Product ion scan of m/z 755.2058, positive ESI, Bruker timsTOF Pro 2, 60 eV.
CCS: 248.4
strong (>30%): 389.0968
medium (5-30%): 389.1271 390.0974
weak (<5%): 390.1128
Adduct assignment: [2M+Na]+. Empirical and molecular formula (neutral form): C17H22N2O3S2.
